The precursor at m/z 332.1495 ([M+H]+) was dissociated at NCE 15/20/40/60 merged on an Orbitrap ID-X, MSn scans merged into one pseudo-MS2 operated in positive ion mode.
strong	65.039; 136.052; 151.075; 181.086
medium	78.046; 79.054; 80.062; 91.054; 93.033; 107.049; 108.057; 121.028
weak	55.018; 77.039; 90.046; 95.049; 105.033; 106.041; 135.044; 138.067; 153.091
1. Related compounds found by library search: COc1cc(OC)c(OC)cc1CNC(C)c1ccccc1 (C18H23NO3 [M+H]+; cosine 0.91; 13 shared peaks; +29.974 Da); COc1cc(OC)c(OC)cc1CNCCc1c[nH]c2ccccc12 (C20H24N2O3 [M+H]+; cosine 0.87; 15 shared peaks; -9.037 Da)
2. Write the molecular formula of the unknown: C18H21NO5
3. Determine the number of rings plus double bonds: 9
4. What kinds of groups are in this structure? methoxy, secondary amine, benzene ring
5. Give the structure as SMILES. C1Oc2ccc(CNCc3cc(OC)c(OC)cc3OC)cc2O1
